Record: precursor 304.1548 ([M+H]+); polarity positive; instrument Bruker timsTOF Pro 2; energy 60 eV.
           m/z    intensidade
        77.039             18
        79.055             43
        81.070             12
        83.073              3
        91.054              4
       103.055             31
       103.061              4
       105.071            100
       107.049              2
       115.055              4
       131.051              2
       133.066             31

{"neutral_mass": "303.1471", "precursor_ion": "C17H22NO4+", "fragments": "133.066 C9H9O+, 105.071 C8H9+, 103.055 C8H7+, 79.055 C6H7+, 77.039 C6H5+", "diagnostic_ions": "91.054 = benzyl/tropylium; 77.039 = phenyl", "formula": "C17H21NO4", "rdbe": "8", "groups": "carboxylic acid; amide; benzene ring", "smiles": "O=C(O)C(CNC(=O)C1COc2ccccc2C1)CC1CC1"}
